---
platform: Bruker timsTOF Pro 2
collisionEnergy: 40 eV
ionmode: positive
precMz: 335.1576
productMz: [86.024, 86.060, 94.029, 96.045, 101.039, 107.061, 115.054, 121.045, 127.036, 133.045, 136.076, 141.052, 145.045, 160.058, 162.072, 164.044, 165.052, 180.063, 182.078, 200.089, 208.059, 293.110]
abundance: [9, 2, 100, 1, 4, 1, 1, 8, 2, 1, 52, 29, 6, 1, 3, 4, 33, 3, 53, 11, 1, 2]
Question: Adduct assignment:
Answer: [M+H]+
Question: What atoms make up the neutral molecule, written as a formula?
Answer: C18H20F2N2O2
Question: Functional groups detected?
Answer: amide, alcohol, benzene ring, pyrrolidine, aryl fluoride
Question: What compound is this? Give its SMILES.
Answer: CC(C)n1cccc1C(=O)N1CC(O)CC1c1cc(F)ccc1F
